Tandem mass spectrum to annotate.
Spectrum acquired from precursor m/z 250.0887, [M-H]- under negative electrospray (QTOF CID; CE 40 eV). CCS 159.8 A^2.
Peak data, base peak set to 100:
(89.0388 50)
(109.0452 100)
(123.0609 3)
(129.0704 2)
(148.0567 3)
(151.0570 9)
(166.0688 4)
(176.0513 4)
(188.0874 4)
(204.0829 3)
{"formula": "C13H14FNO3", "smiles": "N(CC(=O)O)(C(=O)c1ccc(C)c(F)c1)C1CC1"}
